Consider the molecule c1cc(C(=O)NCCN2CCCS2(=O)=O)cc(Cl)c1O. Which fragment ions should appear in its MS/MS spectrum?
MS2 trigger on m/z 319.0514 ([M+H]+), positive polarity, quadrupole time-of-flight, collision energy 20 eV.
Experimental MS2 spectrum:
peak(148.043, 5);
peak(154.990, 55);
peak(165.070, 100);
peak(198.032, 27);
peak(319.052, 19)
CCS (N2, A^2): 168.8
